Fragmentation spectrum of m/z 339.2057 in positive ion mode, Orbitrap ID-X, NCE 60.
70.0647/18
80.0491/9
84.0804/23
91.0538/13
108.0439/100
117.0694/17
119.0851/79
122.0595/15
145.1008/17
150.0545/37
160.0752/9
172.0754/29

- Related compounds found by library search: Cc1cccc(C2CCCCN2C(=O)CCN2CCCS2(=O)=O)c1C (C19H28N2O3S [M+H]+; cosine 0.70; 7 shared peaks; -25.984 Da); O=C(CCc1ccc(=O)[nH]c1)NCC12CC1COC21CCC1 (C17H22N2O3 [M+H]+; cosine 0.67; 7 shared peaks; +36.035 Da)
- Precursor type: [M+H]+
- Assigned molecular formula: C21H26N2O2
- Elemental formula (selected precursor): C21H27N2O2+
- Which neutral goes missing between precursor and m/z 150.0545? C13H19N
- Key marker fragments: 91.0538 = benzyl/tropylium; 84.0804 = tetrahydropyridinium (piperidine type)
- Detected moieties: amide; benzene ring; pyridine; piperidine
- Compound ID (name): 5-{3-[3-(4-ethylphenyl)piperidin-1-yl]-3-oxopropyl}-1,2-dihydropyridin-2-one
- Structure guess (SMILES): CCc1ccc(C2CCCN(C(=O)CCc3ccc(=O)[nH]c3)C2)cc1
